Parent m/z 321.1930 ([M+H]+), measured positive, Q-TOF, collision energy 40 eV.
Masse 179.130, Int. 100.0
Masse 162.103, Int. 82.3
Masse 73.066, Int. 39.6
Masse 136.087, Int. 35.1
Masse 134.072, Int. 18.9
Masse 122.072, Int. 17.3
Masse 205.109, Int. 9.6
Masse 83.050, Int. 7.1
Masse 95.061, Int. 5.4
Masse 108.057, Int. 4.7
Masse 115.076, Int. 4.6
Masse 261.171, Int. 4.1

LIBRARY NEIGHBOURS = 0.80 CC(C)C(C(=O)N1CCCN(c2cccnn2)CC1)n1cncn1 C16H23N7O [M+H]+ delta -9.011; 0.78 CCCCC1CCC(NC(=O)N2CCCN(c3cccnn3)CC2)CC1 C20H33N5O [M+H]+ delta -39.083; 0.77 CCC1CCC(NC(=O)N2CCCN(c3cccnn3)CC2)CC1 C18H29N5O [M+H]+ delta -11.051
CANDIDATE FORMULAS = C13H25FN4O4 (-0.8 ppm), C14H29N2O4P (-2.4 ppm), C16H24N4O3 (+2.8 ppm), C11H25ClN8O (+5.4 ppm); 19 CHNOPSFCl formulas within 10 ppm
FORMULA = C16H24N4O3
SMILES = COC(=O)CC(C)(C)C(=O)N1CCCN(c2cccnn2)CC1
